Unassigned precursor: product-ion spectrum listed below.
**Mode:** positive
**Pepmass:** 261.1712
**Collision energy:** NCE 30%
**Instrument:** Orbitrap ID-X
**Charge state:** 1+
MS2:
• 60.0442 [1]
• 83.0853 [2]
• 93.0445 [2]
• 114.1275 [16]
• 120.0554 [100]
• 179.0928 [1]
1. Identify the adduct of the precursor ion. [M+H]+
2. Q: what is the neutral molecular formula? C14H20N4O
3. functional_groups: amide, secondary amine, pyrimidine
4. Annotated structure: CN(C(=O)C1NCc2ncncc21)C1CCCCC1
